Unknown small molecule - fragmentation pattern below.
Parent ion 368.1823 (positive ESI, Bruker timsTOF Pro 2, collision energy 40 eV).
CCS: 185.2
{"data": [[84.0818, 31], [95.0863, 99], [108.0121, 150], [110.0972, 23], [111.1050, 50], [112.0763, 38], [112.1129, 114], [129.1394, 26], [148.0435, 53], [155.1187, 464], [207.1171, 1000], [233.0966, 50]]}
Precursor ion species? [M+H]+. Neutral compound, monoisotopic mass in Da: 367.1741. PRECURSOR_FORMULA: C15H28F2N3O3S+. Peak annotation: 155.1187 C8H15N2O+; 148.0435 C5H10NO2S+; 112.1129 C7H14N+; 112.0763 C6H10NO+; 111.1050 C7H13N+; 108.0121 C2H6NO2S+; 95.0863 C7H11+; 84.0818 C5H10N+. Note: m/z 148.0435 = C5H10NO2S+. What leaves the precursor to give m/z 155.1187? C7H13F2NO2S. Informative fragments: 84.0818 = tetrahydropyridinium (piperidine type). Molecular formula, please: C15H27F2N3O3S. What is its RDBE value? 3. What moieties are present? sulfonamide, urea, piperidine. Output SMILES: C1CCC(CCNS(C)(=O)=O)N(C(=O)NC2CCC(F)(F)CC2)C1.
